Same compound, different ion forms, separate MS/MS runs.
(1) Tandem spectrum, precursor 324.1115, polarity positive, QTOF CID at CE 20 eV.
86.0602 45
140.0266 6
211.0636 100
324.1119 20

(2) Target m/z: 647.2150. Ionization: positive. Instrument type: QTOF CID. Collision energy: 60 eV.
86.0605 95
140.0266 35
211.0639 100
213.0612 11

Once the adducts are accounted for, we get 323.1042 from 324.1115 as [M+H]+; 323.1039 from 647.2150 as [2M+H]+.
{"formula": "C15H18ClN3O3", "fragments": "from the [2M+H]+ precursor, 211.0639 C10H12ClN2O+, 140.0266 C7H7ClN+, 86.0605 C4H8NO+", "smiles": "c1cccc(N2CCC(NC(=O)C3COCCN3)C2=O)c1Cl", "name": "N-[1-(2-chlorophenyl)-2-oxopyrrolidin-3-yl]morpholine-3-carboxamide"}
